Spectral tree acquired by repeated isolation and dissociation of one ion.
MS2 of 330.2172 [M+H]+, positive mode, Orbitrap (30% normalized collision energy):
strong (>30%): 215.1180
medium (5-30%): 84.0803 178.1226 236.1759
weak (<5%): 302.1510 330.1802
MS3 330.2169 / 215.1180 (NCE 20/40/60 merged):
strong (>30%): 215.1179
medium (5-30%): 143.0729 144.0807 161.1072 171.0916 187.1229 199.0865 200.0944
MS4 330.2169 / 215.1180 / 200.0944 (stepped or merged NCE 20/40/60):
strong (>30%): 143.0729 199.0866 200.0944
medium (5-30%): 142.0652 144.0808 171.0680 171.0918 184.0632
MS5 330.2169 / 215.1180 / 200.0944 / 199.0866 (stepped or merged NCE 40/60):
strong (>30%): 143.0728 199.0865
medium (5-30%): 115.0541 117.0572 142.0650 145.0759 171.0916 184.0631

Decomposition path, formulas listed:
C19H28N3O2+, minus C6H13NO gives C13H15N2O+, minus CH3 gives C12H12N2O+, minus H gives C12H11N2O+
formula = C19H27N3O2
smiles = Cc1[nH]c2ccc(N(C)C)cc2c(=O)c1CN1CC(C)OC(C)C1
